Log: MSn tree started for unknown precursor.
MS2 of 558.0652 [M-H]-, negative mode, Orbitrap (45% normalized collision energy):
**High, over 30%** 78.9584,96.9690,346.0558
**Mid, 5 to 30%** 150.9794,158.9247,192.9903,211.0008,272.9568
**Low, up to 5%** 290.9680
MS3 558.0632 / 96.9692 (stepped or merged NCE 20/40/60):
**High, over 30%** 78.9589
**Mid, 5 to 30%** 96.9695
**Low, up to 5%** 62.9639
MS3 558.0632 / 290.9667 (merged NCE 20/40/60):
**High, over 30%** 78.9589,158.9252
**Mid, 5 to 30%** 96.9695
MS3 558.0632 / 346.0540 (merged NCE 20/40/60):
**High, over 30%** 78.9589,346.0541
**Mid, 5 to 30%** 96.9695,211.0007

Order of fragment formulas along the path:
C15H22N5O14P2-, minus C15H20N5O10P gives H2O4P-
Elemental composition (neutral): C15H23N5O14P2. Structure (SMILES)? OP(=O)(OCC(O)C(O)C(O)C=O)OP(=O)(O)OCC1OC(n2cnc3c(N)ncnc32)C(O)C1O. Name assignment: Adenosine 5'-diphosphoribose.
